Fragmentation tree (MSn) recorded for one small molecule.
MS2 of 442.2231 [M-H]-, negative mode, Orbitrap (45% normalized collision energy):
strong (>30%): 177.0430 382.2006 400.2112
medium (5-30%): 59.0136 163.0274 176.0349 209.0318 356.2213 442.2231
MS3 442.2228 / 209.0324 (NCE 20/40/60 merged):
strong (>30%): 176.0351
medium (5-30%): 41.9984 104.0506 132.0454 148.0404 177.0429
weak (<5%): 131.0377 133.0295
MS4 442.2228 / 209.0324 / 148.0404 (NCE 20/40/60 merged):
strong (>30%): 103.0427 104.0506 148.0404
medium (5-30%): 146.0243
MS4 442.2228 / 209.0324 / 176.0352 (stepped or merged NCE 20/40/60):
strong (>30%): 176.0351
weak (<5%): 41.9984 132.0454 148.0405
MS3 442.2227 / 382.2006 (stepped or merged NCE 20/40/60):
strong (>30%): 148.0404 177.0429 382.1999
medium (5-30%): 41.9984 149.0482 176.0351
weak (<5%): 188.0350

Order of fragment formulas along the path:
C25H32NO6-, minus C2H4O2 gives C23H28NO4-
Which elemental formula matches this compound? C25H33NO6
Give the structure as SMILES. CC(=O)OC1CC2(C)C(CCC(C)C23Cc2c(O)cc4c(c2O3)CNC4=O)C(C)(C)C1O
Putative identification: Stachyin A
